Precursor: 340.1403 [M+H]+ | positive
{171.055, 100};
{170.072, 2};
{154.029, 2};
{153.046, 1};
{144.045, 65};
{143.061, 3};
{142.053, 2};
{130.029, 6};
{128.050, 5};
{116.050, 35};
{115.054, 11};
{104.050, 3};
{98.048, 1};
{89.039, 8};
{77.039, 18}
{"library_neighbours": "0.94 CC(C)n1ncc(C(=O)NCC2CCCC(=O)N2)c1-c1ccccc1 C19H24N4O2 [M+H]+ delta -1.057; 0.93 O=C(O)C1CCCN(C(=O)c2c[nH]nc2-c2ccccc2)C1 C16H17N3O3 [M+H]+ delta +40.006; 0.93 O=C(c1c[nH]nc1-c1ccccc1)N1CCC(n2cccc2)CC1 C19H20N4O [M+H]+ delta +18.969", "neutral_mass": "339.1331", "formula": "C17H17N5O3", "fragments": "171.055 C10H7N2O+, 128.050 C9H6N+, 77.039 C6H5+", "diagnostic_ions": "77.039 = phenyl", "groups": "amide; benzene ring; pyrazole", "smiles": "Cc1nnc(COC2CN(C(=O)c3c[nH]nc3-c3ccccc3)C2)o1", "name": "2-methyl-5-({[1-(3-phenyl-1H-pyrazole-4-carbonyl)azetidin-3-yl]oxy}methyl)-1,3,4-oxadiazole", "instrument": "Bruker timsTOF Pro 2", "collision_energy": "60 eV", "ccs": "175.2"}
